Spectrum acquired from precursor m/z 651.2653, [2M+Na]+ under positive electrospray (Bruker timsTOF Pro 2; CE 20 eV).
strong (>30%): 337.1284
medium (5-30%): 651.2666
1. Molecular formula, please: C16H18N4O3
2. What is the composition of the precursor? C32H36N8NaO6+
